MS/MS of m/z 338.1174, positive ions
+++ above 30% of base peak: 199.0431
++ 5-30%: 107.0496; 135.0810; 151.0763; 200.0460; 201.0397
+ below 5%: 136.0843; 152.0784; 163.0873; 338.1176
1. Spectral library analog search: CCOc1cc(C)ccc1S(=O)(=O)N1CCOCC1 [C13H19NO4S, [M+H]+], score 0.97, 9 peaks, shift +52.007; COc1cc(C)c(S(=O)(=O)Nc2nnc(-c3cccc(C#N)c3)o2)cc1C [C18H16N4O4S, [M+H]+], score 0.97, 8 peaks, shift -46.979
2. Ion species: [M+H]+
3. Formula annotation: C15H19N3O4S
4. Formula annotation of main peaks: 199.0431 C9H11O3S+, 135.0810 C9H11O+, 107.0496 C7H7O+
5. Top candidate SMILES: CCOc1ccc(S(=O)(=O)NCc2nc(C3CC3)no2)c(C)c1
6. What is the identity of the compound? N-[(3-cyclopropyl-1,2,4-oxadiazol-5-yl)methyl]-4-ethoxy-2-methylbenzene-1-sulfonamide
7. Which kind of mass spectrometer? Bruker timsTOF Pro 2
8. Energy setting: 20 eV
9. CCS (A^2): 181.3
